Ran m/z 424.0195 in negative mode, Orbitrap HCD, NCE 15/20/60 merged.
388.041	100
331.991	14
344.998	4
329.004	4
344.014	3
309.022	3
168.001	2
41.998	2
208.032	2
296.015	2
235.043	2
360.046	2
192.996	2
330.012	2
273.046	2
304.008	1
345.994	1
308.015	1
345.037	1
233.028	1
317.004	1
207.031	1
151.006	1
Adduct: [M+Cl]-
Candidate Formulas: C19H14Cl2FN3O (+0.8 ppm), C18H11N7S2 (-4.2 ppm), C17H12FN3O5S (+5.0 ppm); 99 CHNOPSFCl formulas within 5 ppm
Formula: C19H14Cl2FN3O
Fragments: 388.041 C19H13Cl2FN3O-; 329.004 C17H8Cl2FN2-
Neutral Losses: ClH (hydrogen chloride) to 388.041
Class: Alkaloids and derivatives > Harmala alkaloids
Smiles: CC1Cc2c([nH]c3cc(Cl)c(F)cc23)C2(N1)C(=O)Nc1ccc(Cl)cc12
Name: Cipargamin
